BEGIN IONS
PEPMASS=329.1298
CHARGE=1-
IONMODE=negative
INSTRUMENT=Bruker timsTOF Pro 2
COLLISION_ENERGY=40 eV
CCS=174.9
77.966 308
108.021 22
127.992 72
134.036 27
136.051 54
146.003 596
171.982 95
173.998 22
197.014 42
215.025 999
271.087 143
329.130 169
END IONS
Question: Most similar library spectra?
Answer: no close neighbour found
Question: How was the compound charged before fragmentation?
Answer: [M-H]-
Question: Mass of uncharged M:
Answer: 330.1362
Question: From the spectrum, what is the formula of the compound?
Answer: C13H22N4O4S
Question: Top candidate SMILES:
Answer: CCC1(CC)C(NC(=O)c2c[nH]nc2S(N)(=O)=O)CC1OC
Question: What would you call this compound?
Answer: N-(2,2-diethyl-3-methoxycyclobutyl)-3-sulfamoyl-1H-pyrazole-4-carboxamide
